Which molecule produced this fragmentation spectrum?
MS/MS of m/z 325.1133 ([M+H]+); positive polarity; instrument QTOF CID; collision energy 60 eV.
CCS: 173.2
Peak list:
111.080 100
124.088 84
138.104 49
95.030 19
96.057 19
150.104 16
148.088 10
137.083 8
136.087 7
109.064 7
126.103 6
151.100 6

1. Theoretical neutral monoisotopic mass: 324.1056
2. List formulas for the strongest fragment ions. 136.087 C7H10N3+, 126.103 C6H12N3+, 95.030 C6H4F+
3. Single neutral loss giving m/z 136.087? C7H8FNO2S
4. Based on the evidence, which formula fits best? C14H17FN4O2S
5. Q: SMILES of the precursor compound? CCc1nc2n(n1)CC(NS(=O)(=O)c1cccc(F)c1)CC2
